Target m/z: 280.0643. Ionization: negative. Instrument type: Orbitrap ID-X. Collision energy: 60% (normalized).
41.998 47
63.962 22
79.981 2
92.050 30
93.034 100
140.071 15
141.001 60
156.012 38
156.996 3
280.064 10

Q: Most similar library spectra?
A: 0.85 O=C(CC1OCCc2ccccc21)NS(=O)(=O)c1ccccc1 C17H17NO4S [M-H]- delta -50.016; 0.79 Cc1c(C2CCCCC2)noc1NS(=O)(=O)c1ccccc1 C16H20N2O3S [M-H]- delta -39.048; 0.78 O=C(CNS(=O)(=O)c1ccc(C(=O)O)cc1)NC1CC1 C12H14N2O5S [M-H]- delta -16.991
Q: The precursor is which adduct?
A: [M-H]-
Q: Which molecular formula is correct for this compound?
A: C13H15NO4S
Q: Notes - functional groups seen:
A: amide; sulfonamide; benzene ring
Q: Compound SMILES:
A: O=C(NS(=O)(=O)c1ccccc1)C1CC2CCC1O2
